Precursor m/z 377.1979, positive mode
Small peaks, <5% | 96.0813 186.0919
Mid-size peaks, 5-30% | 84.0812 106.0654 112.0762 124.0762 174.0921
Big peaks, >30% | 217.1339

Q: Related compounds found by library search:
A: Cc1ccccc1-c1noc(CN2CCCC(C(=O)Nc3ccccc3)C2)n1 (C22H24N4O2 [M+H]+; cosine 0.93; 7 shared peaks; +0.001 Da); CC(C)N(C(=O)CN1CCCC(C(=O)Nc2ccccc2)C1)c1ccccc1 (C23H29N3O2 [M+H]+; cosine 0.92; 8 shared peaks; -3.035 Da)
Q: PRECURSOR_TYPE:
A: [M+H]+
Q: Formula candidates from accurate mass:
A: C22H24N4O2 (+1.9 ppm), C14H25F5N4O2 (+2.3 ppm), C14H31ClF2N4OS (+8.3 ppm); 70 CHNOPSFCl formulas within 10 ppm
Q: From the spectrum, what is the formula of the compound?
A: C22H24N4O2
Q: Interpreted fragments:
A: 217.1339 C13H17N2O+, 174.0921 C11H12NO+, 124.0762 C7H10NO+, 112.0762 C6H10NO+, 106.0654 C7H8N+, 84.0812 C5H10N+
Q: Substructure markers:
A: 84.0812 = tetrahydropyridinium (piperidine type)
Q: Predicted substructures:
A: amide, tertiary amine, benzene ring, piperidine
Q: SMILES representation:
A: n1c(-c2ccc(C)cc2)noc1CN1CCCC(C(=O)Nc2ccccc2)C1
Q: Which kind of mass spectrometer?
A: Bruker timsTOF Pro 2
Q: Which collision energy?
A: 40 eV
Q: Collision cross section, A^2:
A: 198.9
